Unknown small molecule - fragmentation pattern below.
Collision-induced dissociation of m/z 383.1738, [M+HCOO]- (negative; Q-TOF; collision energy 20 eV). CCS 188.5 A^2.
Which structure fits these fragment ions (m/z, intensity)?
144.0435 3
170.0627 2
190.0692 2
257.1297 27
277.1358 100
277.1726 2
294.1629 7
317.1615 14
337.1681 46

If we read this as [M+HCOO]-, the neutral should be 383.1738 - 44.9982 = 338.1756 Da.
Within 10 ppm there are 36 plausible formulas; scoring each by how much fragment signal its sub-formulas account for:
C16H23FN4O3 +0.5 ppm, 100%
C13H24F2N4O4 -2.9 ppm, 100%
C19H22N4O2 +3.9 ppm, 100%
C14H20F2N8 -6.8 ppm, 100%
C19H22N4O2 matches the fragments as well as C16H23FN4O3; still, the formula is C16H23FN4O3 (+0.5 ppm, RDBE 7).
My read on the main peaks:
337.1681 C16H22FN4O3-, loss of formic acid from the adduct (CH2O2)
317.1615 C16H21N4O3-, loss of CH3FO2
294.1629 C15H21FN3O2-, loss of C2H3NO3
277.1358 C15H18FN2O2-, loss of C2H6N2O3
257.1297 C15H17N2O2-, loss of C2H7FN2O3
Fragment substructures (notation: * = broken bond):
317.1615 *c1ccccc1C(CC(=O)NCCN1CCOCC1)NC(N)=O
294.1629 *NC(CC(=O)NCCN1CCOCC1)c1ccccc1F
277.1358 *C(CC(=O)NCCN1CCOCC1)c1ccccc1F
257.1297 *c1ccccc1C(*)CC(=O)NCCN1CCOCC1
Result: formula C16H23FN4O3, SMILES C(=O)(CC(NC(N)=O)c1ccccc1F)NCCN1CCOCC1
